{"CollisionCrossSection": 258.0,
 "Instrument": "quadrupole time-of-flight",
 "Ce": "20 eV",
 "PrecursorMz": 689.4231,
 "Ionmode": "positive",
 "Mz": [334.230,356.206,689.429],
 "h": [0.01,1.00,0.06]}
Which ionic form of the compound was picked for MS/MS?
[2M+Na]+
Suggest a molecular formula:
C17H27N5O2
